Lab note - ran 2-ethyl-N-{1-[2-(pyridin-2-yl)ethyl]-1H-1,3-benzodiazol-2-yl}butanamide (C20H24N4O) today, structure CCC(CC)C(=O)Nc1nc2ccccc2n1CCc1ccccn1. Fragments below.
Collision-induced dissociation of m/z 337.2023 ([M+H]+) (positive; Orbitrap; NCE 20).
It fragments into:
# up to 5%
337.203 [C20H25N4O+]
# 5 to 30%
134.071 [C7H8N3+]
# over 30%
106.065 [C7H8N+]	232.145 [C13H18N3O+]
